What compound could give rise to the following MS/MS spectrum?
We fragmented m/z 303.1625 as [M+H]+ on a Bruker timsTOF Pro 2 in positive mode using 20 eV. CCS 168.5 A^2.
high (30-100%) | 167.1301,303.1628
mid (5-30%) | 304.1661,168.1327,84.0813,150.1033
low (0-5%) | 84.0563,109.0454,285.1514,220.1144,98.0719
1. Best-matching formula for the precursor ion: C16H20FN4O+
2. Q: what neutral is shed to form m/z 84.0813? C11H10FN3O
3. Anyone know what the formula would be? C16H19FN4O
4. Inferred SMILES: Cc1nc(C2CCCCN2C(=O)Cc2ccccc2F)n[nH]1
5. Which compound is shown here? 2-(2-fluorophenyl)-1-[2-(5-methyl-1H-1,2,4-triazol-3-yl)piperidin-1-yl]ethan-1-one
